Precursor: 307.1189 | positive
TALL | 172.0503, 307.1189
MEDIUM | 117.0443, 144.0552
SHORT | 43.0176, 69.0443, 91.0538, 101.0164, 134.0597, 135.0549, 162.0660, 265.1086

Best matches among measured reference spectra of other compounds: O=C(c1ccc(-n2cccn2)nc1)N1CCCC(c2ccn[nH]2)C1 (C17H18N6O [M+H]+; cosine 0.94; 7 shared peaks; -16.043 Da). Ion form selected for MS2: [M+H]+. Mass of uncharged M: 306.1117. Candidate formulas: C17H14N4O2 (-0.2 ppm), C8H16FN8O2P (-0.5 ppm), C9H18N6O4S (+2.0 ppm), C10H20F2O8 (-3.3 ppm), C12H14F4N4O (+4.1 ppm); 25 CHNOPSFCl formulas within 5 ppm. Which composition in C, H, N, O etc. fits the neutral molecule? C17H14N4O2. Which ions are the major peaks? 172.0503 C9H6N3O+; 144.0552 C8H6N3+; 69.0443 C3H5N2+. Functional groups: amide, ketone, benzene ring, pyridine, pyrazole. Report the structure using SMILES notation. CC(=O)c1cccc(NC(=O)c2ccc(-n3cccn3)nc2)c1. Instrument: Orbitrap ID-X. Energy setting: stepped or merged NCE 20/45/60.
